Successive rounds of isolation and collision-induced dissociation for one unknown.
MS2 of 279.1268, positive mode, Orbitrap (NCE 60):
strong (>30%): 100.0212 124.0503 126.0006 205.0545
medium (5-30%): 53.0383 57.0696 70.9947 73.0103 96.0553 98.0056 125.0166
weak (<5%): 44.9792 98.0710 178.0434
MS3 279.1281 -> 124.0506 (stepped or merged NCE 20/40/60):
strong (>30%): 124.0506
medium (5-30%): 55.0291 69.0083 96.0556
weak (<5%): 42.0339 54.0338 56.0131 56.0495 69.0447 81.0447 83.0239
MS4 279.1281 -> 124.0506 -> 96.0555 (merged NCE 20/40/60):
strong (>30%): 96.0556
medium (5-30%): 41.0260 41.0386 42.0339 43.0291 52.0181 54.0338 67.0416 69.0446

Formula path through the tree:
C13H19N4OS+ -(C8H13NS)-> C5H6N3O+ -(CO)-> C4H6N3+
Which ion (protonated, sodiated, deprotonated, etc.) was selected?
[M+H]+
Which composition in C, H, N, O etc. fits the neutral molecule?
C13H18N4OS
Structure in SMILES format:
CC(CC)n1nc(NC(=O)c2scnc2C)cc1C
